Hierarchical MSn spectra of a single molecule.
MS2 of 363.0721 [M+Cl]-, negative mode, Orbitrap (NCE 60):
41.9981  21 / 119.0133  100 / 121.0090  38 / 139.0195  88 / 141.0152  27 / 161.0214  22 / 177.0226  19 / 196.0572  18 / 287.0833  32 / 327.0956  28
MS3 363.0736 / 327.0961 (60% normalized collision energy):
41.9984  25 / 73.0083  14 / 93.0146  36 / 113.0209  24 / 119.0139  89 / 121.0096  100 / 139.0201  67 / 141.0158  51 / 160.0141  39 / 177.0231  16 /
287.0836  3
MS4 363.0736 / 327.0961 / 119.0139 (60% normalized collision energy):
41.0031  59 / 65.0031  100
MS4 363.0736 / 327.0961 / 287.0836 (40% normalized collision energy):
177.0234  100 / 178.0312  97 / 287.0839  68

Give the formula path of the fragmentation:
C15H15ClF3N2O3-, minus ClH gives C15H14F3N2O3-, minus C8H11F3N2O gives C7H3O2-
C15H15ClF3N2O3-, minus ClH gives C15H14F3N2O3-, minus F2H2 gives C15H12FN2O3-
1. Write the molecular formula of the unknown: C15H15F3N2O3
2. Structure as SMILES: O=C(c1cc(O)ccc1C(F)(F)F)N1CCN(C2CC2)C(=O)C1
